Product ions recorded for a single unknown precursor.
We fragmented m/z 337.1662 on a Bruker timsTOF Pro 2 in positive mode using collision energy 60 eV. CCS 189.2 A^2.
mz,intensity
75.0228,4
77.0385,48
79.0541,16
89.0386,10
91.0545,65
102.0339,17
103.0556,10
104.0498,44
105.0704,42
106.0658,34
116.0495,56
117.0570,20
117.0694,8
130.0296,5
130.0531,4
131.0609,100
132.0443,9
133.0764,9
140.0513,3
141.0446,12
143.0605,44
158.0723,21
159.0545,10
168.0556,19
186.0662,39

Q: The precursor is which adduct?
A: [M+H]+
Q: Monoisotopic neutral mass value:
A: 336.1586
Q: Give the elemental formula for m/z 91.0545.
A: C7H7+
Q: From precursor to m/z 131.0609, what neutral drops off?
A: C11H14N2O2
Q: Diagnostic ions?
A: 91.0545 = benzyl/tropylium; 77.0385 = phenyl
Q: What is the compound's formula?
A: C19H20N4O2
Q: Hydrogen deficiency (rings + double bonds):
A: 12
Q: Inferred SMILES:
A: O=C(Nc1cnn(-c2ccccc2)c1)NC(CCO)c1ccccc1
